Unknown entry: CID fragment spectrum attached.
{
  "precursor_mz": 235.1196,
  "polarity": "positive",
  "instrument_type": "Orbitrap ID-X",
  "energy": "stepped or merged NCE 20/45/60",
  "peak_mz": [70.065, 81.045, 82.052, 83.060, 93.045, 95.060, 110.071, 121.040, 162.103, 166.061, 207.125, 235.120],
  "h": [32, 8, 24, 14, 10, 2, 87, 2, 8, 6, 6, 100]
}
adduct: [M+H]+
formula: C11H14N4O2
groups: lactam, piperazine, pyrrolidine, imidazole
name: Cyclo(his-pro)
smiles: O=C1NC(Cc2cnc[nH]2)C(=O)N2CCCC12
